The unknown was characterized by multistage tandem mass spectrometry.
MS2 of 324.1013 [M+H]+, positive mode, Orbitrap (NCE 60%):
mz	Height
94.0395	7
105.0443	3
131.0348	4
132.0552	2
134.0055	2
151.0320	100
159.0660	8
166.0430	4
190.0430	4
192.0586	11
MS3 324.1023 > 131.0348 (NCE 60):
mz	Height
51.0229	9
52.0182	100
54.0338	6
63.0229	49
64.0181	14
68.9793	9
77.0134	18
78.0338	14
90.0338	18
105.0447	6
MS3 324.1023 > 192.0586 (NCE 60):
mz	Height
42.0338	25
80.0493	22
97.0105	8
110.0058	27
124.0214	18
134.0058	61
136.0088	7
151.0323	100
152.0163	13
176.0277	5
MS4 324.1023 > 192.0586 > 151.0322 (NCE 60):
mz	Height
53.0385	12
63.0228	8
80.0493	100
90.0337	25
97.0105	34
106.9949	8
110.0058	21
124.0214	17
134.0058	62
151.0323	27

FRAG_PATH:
C15H14N7S+ -(C9H11N3S)-> C6H3N4+
C15H14N7S+ -(C6H4N4)-> C9H10N3S+ -(C2H3N)-> C7H7N2S+
- Formula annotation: C15H13N7S
- Connectivity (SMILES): CN(c1ncnc2ccsc12)C1CN(c2nccnc2C#N)C1
